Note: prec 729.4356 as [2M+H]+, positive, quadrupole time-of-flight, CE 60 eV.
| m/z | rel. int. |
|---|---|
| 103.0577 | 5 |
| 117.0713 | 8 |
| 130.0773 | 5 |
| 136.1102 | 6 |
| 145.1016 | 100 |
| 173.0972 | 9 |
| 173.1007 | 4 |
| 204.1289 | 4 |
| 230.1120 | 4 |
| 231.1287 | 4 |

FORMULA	C23H28N2O2
FRAGMENTS	231.1287 C14H17NO2+; 204.1289 C12H16N2O+; 173.0972 C12H13O+; 145.1016 C11H13+; 117.0713 C9H9+
SMILES	Cc1cccc(C2(C(=O)NCC(=O)Nc3c(C)cc(C)cc3C)CCC2)c1
NAME	2-{[1-(3-methylphenyl)cyclobutyl]formamido}-N-(2,4,6-trimethylphenyl)acetamide
